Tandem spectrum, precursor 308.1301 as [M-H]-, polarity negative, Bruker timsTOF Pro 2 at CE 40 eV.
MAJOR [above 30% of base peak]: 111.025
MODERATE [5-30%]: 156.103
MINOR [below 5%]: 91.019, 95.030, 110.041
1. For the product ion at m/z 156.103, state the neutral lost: C8H5FO2
2. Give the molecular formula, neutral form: C16H20FNO4
3. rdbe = 7
4. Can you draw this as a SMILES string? O=C(O)CC1CCCN(C(=O)COc2cccc(F)c2)CC1
5. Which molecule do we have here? 2-{1-[2-(3-fluorophenoxy)acetyl]azepan-4-yl}acetic acid
